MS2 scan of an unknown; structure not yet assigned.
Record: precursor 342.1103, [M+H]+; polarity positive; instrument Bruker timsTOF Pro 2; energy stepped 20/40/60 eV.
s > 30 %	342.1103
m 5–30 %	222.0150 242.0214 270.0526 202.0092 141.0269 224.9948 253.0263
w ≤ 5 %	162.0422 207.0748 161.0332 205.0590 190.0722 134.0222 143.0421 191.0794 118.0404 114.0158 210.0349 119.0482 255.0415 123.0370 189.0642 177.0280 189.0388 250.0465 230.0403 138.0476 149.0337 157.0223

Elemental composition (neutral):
C12H18F3N3O3S
Deduced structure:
CCNc1ncc(S(=O)(=O)NC(CC)CO)cc1C(F)(F)F
